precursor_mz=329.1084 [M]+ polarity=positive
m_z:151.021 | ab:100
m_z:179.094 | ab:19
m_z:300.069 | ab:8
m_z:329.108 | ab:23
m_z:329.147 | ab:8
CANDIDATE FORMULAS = C18H19NO3S (+1.2 ppm), C18H17ClFN3 (-1.7 ppm), C9H20ClN5O6 (-3.8 ppm); 28 CHNOPSFCl formulas within 5 ppm
FORMULA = C18H19NO3S
FRAGMENTS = 300.069 C16H14NO3S+; 179.094 C10H13NO2+; 151.021 C8H7OS+
SMILES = CCC1(C)Oc2ccc(NC(=O)c3ccccc3SC)cc2O1
INSTRUMENT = Orbitrap ID-X
COLLISION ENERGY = NCE 20
